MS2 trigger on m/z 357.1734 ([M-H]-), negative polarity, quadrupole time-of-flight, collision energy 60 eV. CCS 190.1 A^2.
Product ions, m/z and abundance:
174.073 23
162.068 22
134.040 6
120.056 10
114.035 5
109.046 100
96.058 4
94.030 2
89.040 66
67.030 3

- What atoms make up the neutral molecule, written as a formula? C19H23FN4O2
- Which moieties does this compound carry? amide; lactam; benzene ring; pyrazole; aryl fluoride
- Top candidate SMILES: Cc1ccc(C(=O)NC2CCC(=O)NC2c2ccnn2C(C)C)cc1F
